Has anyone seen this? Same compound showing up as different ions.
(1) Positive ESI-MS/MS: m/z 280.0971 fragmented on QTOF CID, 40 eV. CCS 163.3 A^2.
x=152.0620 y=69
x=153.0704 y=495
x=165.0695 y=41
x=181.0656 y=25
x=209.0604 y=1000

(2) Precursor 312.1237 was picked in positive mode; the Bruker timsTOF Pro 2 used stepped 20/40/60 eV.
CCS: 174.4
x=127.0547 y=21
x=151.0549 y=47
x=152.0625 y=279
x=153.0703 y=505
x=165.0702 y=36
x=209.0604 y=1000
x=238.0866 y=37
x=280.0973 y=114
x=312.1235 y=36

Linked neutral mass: 311.1160 from 280.0971 as [M+H-CH3OH]+, 311.1164 from 312.1237 as [M+H]+
Provide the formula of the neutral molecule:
C18H17NO4
Main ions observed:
from the [M+H-CH3OH]+ precursor, 209.0604 C14H9O2+, 165.0695 C13H9+, 153.0704 C12H9+, 152.0620 C12H8+
Structural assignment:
c1ccc2ccc3c(C)c(C(=O)NCCC(=O)OC)oc3c2c1
